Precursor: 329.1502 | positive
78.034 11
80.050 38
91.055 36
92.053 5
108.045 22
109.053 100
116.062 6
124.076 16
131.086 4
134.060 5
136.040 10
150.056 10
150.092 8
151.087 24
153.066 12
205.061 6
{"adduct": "[M+H]+", "candidate_formulas": "C18H20N2O4 (+1.9 ppm), C8H19ClF2N10 (-6.6 ppm), C16H19F3N2O2 (+9.3 ppm); 50 CHNOPSFCl formulas within 10 ppm", "formula": "C18H20N2O4", "groups": "carboxylic acid; amide; benzene ring; pyridine", "smiles": "c1(C(=O)NC(C)C(Cc2ccccc2)C(=O)O)ccn(C)c(=O)c1", "instrument": "Bruker timsTOF Pro 2", "collision_energy": "60 eV", "ccs": "177.9"}
